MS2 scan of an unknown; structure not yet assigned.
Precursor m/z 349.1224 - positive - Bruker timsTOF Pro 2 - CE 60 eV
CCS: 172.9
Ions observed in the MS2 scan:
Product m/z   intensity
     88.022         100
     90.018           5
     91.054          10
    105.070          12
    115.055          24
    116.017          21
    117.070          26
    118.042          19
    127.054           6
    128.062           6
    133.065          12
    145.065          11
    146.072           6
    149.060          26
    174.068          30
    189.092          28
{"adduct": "[M+H]+", "formula": "C17H20N2O4S", "name": "3-{2-[2-(2,3-dihydro-1,4-benzodioxin-5-yl)pyrrolidin-1-yl]-2-oxoethyl}-1,3-thiazolidin-4-one", "smiles": "O=C1CSCN1CC(=O)N1CCCC1c1cccc2c1OCCO2"}
